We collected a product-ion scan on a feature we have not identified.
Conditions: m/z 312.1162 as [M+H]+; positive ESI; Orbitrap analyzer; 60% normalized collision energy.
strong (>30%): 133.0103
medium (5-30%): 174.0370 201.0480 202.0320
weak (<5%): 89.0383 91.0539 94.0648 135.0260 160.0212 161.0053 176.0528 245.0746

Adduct [M+H]+ -> M = 312.1162 - 1.0073 = 311.1089 Da
5 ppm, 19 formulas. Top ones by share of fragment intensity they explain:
C17H17N3OS -1.0 ppm, 100%
C11H16F3N3O4 -1.2 ppm, 95%
C14H18FN3O2S -4.7 ppm, 100%
Rather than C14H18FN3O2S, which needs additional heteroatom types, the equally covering C17H17N3OS is selected (-1.0 ppm, RDBE 11).
With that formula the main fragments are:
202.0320 C11H8NOS+, loss of C6H10N2
201.0480 C11H9N2S+, loss of C6H9NO
176.0528 C10H10NS+, loss of C7H8N2O
174.0370 C10H8NS+, loss of C7H10N2O
Proposed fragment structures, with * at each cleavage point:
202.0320 *C(=O)c1sc(C)nc1-c1ccccc1
176.0528 *c1sc(C)nc1-c1ccccc1
174.0370 *c1sc(C)nc1-c1ccccc1
The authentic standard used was 2-methyl-4-phenyl-N-[2-(1H-pyrrol-1-yl)ethyl]-1,3-thiazole-5-carboxamide, C17H17N3OS, SMILES c1ccccc1-c1nc(C)sc1C(=O)NCCn1cccc1.
